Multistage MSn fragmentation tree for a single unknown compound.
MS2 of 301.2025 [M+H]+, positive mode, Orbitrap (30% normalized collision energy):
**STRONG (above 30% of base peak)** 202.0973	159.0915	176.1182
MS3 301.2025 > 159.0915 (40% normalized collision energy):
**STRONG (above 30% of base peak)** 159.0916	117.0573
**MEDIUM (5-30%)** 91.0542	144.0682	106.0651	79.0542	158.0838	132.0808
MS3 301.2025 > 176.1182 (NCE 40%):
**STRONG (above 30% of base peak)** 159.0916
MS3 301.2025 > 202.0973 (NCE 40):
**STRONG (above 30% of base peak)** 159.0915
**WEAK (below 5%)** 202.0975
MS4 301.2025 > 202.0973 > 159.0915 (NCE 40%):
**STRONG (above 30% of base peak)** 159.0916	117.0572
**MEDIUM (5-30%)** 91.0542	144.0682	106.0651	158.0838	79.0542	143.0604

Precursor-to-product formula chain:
C17H25N4O+ -(C7H14N2O)-> C10H11N2+
C17H25N4O+ -(C7H11NO)-> C10H14N3+
C17H25N4O+ -(C6H13N)-> C11H12N3O+ -(CHNO)-> C10H11N2+
FORMULA: C17H24N4O
SMILES: Cc1ccc2c(c1)nc(CNC(=O)NCC1CCCC1)n2C
